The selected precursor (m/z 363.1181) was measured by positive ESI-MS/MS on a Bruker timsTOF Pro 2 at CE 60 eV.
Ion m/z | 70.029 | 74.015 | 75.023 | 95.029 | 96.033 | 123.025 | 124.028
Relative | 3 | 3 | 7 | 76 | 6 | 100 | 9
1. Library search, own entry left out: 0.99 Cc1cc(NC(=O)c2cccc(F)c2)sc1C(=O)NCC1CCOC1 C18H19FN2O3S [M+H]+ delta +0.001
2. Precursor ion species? [M+H]+
3. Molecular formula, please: C18H19FN2O3S
4. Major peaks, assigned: 123.025 C7H4FO+, 95.029 C6H4F+, 75.023 C6H3+, 74.015 C6H2+
5. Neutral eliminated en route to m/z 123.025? C11H16N2O2S
6. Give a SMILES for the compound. Cc1cc(NC(=O)c2cccc(F)c2)sc1C(=O)N1CCOC(C)C1
